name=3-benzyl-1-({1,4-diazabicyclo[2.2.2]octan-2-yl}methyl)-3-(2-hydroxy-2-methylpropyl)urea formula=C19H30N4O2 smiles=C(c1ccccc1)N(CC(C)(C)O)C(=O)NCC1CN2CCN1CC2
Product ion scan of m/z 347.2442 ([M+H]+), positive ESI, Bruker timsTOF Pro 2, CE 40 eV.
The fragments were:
186.126[3],
180.139[4],
168.114[100],
162.129[6],
125.108[26],
111.056[6],
99.092[3],
91.054[22]
Collision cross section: 189.1
